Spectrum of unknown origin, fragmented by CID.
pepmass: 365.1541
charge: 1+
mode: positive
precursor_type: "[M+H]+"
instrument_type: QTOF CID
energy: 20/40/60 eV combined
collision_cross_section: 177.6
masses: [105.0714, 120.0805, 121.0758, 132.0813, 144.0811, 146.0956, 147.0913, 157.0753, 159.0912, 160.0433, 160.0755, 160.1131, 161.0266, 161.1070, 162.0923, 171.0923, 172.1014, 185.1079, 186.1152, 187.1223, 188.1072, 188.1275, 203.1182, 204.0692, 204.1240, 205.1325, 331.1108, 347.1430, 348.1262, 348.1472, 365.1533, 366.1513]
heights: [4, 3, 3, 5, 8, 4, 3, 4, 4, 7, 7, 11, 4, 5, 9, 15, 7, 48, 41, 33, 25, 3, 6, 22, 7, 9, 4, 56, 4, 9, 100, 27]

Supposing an [M+H]+ ion, M works out to 365.1541 - 1.0073 = 364.1468 Da.
Accurate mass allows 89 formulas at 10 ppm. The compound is C18H24N2O4S (+3.1 ppm, 8 rings plus double bonds).
My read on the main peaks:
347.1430 C18H23N2O3S+, loss of water (H2O)
205.1325 C12H17N2O+, loss of C6H8O3S
204.0692 C8H14NO3S+, loss of C10H11NO
188.1072 C12H14NO+, loss of C6H11NO3S
187.1223 C12H15N2+, loss of C6H10O4S
186.1152 C12H14N2+, loss of C6H11O4S
185.1079 C12H13N2+, loss of C6H12O4S
171.0923 C11H11N2+, loss of C7H14O4S
160.1131 C11H14N+, loss of C7H11NO4S
Fragment-to-structure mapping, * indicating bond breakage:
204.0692 *C(=O)N1CCC(C)(C)S(=O)(=O)CC1
Here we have 4-(1-acetyl-2,3-dihydro-1H-indole-5-carbonyl)-7,7-dimethyl-1lambda6,4-thiazepane-1,1-dione, C18H24N2O4S, whose SMILES is CC(=O)N1CCc2cc(C(=O)N3CCC(C)(C)S(=O)(=O)CC3)ccc21.
